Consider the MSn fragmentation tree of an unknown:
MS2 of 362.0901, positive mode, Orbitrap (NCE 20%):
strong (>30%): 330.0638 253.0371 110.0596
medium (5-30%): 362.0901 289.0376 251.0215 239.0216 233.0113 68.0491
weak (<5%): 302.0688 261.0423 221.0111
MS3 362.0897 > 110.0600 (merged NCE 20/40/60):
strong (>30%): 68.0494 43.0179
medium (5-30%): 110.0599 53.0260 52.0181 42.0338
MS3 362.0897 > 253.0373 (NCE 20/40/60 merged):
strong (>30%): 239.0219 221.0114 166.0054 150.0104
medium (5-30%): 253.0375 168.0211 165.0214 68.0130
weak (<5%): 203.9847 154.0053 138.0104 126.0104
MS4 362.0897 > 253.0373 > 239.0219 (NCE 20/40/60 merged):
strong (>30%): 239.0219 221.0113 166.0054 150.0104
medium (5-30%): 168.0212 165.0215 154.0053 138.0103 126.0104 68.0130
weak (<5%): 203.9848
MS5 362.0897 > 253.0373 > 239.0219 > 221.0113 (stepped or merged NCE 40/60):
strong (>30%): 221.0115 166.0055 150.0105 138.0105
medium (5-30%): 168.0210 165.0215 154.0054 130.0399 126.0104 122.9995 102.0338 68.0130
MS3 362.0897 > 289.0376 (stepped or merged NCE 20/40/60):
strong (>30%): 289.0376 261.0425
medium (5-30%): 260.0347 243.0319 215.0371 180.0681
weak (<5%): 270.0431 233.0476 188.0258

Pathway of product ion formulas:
C17H17ClN3O4+ -(C11H9ClN2O3)-> C6H8NO+
C17H17ClN3O4+ -(C6H7NO)-> C11H10ClN2O3+ -(CH2)-> C10H8ClN2O3+ -(H2O)-> C10H6ClN2O2+
{"adduct": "[M+H]+", "formula": "C17H16ClN3O4", "smiles": "COC(=O)c1c(NCc2c(C)noc2C)c2cccc(Cl)c2[nH]c1=O"}
